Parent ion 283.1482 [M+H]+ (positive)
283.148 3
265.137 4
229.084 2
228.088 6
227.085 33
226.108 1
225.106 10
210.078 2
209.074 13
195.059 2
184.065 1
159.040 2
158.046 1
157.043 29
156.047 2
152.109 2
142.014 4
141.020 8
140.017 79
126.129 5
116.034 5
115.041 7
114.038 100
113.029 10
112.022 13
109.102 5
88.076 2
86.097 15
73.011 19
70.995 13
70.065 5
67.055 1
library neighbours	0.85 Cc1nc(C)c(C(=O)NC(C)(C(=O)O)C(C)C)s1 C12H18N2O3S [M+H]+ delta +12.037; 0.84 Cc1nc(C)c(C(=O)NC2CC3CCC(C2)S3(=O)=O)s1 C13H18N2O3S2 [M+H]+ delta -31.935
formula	C14H22N2O2S
fragments	227.085 C10H15N2O2S+; 140.017 C6H6NOS+; 114.038 C5H8NS+
smiles	Cc1nc(C)c(C(=O)NC2CC(C)(C)OC2(C)C)s1
instrument	Bruker timsTOF Pro 2
collision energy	40 eV
ccs	172.8
